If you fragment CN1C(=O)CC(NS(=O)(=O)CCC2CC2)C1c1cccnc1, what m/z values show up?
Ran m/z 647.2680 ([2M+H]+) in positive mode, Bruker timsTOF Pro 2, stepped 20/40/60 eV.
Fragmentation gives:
tall	324.1379
medium	175.0874
short	135.0922
